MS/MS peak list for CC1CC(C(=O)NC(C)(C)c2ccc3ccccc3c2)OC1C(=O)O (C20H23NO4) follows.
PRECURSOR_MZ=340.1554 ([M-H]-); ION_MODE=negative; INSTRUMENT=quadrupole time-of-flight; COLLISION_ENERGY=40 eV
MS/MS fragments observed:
{"ions": [
  {"mz": 81.0346, "intensity": 115, "assignment": "C5H5O-"},
  {"mz": 98.0611, "intensity": 197, "assignment": "C5H8NO-"},
  {"mz": 110.0616, "intensity": 107, "assignment": "C6H8NO-"},
  {"mz": 127.0555, "intensity": 521, "assignment": "C10H7-"},
  {"mz": 127.0761, "intensity": 155},
  {"mz": 128.0703, "intensity": 108, "assignment": "C6H10NO2-"},
  {"mz": 138.0940, "intensity": 47, "assignment": "C8H12NO-"},
  {"mz": 168.1030, "intensity": 641, "assignment": "C9H14NO2-"},
  {"mz": 169.1014, "intensity": 24, "assignment": "C13H13-"},
  {"mz": 238.1185, "intensity": 41},
  {"mz": 238.1245, "intensity": 321, "assignment": "C16H16NO-"},
  {"mz": 266.1550, "intensity": 189, "assignment": "C18H20NO-"},
  {"mz": 296.1652, "intensity": 989, "assignment": "C19H22NO2-"},
  {"mz": 340.1564, "intensity": 999, "assignment": "C20H22NO4-"}
]}
